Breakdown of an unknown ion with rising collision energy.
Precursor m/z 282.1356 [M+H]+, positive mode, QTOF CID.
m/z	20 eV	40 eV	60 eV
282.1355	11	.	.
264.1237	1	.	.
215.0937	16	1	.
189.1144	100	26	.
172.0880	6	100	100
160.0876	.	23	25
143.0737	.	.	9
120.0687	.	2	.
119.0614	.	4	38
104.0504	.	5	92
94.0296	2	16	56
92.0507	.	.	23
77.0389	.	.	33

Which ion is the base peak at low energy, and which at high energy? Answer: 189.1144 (C10H13N4+) and 172.0880 (C10H10N3+), respectively.
1. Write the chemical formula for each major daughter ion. 215.0937 C11H11N4O+, 189.1144 C10H13N4+, 172.0880 C10H10N3+, 160.0876 C9H10N3+, 119.0614 C7H7N2+, 94.0296 C5H4NO+, 77.0389 C6H5+
2. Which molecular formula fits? C15H15N5O
3. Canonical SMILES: O=C(NCCc1nc(-c2ccccc2)n[nH]1)c1ccc[nH]1
